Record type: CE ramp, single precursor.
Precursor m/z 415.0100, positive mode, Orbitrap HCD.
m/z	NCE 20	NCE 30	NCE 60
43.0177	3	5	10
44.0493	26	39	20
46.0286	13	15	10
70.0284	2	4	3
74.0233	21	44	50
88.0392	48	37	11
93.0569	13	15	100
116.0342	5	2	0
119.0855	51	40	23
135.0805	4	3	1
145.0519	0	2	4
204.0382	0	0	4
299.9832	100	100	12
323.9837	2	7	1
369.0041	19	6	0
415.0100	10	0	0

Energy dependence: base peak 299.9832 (C12H9BrF2NO+) at low CE -> 93.0569 (C6H7N+) at high CE.
1. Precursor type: [M+H]+
2. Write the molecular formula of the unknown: C16H13BrF2N2O4
3. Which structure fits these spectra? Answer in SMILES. NC(CC(=O)Nc1ccc(Oc2cc(F)c(F)cc2Br)cc1)C(=O)O
